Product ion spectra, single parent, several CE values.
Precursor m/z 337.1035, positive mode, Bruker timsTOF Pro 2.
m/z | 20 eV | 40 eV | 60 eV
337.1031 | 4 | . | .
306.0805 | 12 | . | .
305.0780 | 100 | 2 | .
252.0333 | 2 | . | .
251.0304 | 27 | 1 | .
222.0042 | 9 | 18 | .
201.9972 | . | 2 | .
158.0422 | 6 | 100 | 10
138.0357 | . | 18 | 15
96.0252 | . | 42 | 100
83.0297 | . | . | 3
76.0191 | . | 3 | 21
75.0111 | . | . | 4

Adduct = [M+H]+
Formula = C13H18F2N2O4S
Smiles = COC1CCCN(S(=O)(=O)c2cccnc2OCC(F)F)C1
